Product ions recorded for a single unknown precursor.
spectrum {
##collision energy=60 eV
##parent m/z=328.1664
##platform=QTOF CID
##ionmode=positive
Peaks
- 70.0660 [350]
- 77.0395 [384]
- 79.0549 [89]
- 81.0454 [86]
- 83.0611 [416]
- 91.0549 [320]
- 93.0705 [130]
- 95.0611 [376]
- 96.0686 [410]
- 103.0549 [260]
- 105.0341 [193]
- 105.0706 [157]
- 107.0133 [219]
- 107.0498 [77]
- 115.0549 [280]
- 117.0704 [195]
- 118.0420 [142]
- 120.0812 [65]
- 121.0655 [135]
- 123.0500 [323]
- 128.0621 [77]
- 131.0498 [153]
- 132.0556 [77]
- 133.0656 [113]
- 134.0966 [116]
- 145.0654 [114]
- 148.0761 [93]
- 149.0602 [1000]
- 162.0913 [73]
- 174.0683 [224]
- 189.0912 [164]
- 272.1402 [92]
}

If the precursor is [M+H]+, then M = 328.1664 - 1.0073 = 327.1591 Da.
Mass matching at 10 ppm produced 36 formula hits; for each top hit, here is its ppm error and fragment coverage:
C18H21N3O3 +2.5 ppm, 95%
C13H22ClN7O +5.2 ppm, 95%
C12H22N7O2P +5.7 ppm, 95%
Parsimony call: C18H21N3O3 (+2.5 ppm, RDBE 10) beats C13H22ClN7O, which covers the fragments equally but needs more heteroatom kinds.
The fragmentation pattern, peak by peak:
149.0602 C9H9O2+, loss of C9H13N3O
115.0549 C9H7+, loss of C9H15N3O3
103.0549 C8H7+, loss of C10H15N3O3
96.0686 C5H8N2+, loss of C13H14NO3
95.0611 C5H7N2+, loss of C13H15NO3
91.0549 C7H7+, loss of C11H15N3O3; benzyl/tropylium
83.0611 C4H7N2+, loss of C14H15NO3
77.0395 C6H5+, loss of C12H17N3O3; phenyl
70.0660 C4H8N+, loss of C14H14N2O3; pyrrolinium (proline/pyrrolidine immonium)
Interpreted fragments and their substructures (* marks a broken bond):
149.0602 *C(*)c1cccc2c1OCCO2
96.0686 *Cn1ccnc1C
95.0611 *Cn1ccnc1C
83.0611 *n1ccnc1C
The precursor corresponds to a C18H21N3O3 species with structure Cc1nccn1CC(=O)N1CCCC1c1cccc2c1OCCO2.
